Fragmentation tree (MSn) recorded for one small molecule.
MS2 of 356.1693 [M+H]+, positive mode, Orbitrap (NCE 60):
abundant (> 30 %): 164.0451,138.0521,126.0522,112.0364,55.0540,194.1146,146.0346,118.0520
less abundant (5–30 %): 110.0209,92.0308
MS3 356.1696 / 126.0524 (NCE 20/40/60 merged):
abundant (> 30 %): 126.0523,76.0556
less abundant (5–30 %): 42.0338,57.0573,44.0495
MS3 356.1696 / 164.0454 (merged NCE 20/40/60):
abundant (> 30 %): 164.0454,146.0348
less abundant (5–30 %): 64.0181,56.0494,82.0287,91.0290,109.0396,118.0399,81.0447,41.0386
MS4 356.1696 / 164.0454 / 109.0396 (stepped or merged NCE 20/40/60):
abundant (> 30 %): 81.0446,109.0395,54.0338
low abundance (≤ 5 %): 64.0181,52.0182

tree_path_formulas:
C16H21F3N5O+, minus C12H14N4O gives C4H7F3N+
1. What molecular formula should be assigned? C16H20F3N5O
2. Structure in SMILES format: CC(NC(=O)c1cc2ncccn2n1)C1CCN(CC(F)(F)F)CC1
3. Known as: N-{1-[1-(2,2,2-trifluoroethyl)piperidin-4-yl]ethyl}pyrazolo[1,5-a]pyrimidine-2-carboxamide
